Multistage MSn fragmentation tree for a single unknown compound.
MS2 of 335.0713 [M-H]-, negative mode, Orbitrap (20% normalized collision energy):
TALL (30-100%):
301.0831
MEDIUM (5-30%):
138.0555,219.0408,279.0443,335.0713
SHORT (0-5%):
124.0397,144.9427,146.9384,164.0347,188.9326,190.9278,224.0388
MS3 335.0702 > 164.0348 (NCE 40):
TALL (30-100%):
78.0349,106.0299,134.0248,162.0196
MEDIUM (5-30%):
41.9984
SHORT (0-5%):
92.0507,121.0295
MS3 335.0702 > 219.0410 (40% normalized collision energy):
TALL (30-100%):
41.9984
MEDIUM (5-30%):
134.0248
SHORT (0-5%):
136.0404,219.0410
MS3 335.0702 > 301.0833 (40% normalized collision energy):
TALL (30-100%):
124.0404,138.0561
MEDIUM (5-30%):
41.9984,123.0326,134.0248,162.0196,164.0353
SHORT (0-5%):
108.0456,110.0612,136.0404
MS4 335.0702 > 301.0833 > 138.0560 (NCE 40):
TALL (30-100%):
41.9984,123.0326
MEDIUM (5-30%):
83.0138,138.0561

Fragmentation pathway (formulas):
C15H15N2O5S- -(C7H9NO2S)-> C8H6NO3-
C15H15N2O5S- -(C5H8OS)-> C10H7N2O4-
C15H15N2O5S- -(H2S)-> C15H13N2O5- -(C8H5NO3)-> C7H8NO2-
Give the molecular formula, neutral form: C15H16N2O5S. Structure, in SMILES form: CC1SC(C)C(=O)N(CC(=O)Nc2ccc3c(c2)OCO3)C1=O.
